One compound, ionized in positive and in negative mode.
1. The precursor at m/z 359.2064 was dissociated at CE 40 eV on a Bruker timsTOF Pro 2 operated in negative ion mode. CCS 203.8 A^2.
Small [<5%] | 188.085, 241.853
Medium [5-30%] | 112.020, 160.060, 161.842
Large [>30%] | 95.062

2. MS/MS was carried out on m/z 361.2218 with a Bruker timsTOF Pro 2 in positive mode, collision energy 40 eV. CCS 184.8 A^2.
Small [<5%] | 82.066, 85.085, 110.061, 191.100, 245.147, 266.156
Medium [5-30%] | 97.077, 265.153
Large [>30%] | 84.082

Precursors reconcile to 360.2137 from 359.2064 as [M-H]-, 360.2145 from 361.2218 as [M+H]+.
What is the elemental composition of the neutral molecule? C17H27F3N4O. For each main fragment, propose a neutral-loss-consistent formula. from the [M-H]- precursor, 188.085 C10H10N3O-; 160.060 C7H8F2NO-; 95.062 C5H7N2-. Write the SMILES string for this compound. CCc1nccn1C1CCCN(C(=O)NC(C(C)CC)C(F)(F)F)C1.
